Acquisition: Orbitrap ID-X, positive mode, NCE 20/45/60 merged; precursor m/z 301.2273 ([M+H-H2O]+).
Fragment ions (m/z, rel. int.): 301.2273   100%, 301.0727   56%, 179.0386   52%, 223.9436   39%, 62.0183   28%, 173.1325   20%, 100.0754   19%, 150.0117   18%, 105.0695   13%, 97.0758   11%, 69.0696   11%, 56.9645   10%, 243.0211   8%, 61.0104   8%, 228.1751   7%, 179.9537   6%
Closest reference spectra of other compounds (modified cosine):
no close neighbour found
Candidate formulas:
C19H30N2O2 (-0.4 ppm), C16H31FN2O3 (-4.0 ppm), C12H27FN8O (+4.4 ppm); 5 CHNOPSFCl formulas within 5 ppm
Chemical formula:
C19H30N2O2
Output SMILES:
OCCN1CCN(CC(O)c2ccc(C3CCCC3)cc2)CC1
